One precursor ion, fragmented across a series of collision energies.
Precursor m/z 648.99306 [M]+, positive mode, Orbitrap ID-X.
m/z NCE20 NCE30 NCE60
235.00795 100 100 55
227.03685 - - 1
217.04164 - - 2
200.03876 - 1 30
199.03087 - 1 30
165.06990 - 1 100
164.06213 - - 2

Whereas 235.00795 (C13H9Cl2+) is the most intense fragment under gentle conditions, 165.06990 (C13H9+) prevails under harsh ones.
Major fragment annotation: 235.00795 C13H9Cl2+; 200.03876 C13H9Cl+; 199.03087 C13H8Cl+; 165.06990 C13H9+
Which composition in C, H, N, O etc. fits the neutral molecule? C31H23Cl6N2O+
SMILES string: c1cn(C(c2ccc(Cl)cc2)c2ccc(Cl)cc2)c[n+]1CC(OCc1ccc(Cl)cc1Cl)c1ccc(Cl)cc1Cl
Proposed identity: Calmidazolium
